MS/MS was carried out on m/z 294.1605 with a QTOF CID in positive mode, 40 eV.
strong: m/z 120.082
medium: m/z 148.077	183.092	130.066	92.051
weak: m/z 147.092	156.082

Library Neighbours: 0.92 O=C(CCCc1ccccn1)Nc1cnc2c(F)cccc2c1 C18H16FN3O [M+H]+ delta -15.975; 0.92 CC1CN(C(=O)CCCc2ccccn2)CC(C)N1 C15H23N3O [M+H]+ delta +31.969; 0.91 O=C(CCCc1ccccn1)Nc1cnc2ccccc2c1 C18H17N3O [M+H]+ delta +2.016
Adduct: [M+H]+
Candidate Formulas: C18H19N3O (+1.4 ppm), C8H20FN9S (-4.8 ppm), C11H16FN9 (+6.7 ppm), C12H24ClN3O3 (+8.9 ppm), C11H24N3O4P (+9.5 ppm); 16 CHNOPSFCl formulas within 10 ppm
Formula: C18H19N3O
Fragments: 183.092 C12H11N2+, 148.077 C9H10NO+, 130.066 C9H8N+, 120.082 C8H10N+, 92.051 C6H6N+
Smiles: c1(CCCC(=O)Nc2c(C)[nH]c3ccccc23)ccccn1
Name: N-(2-methyl-1H-indol-3-yl)-4-(pyridin-2-yl)butanamide
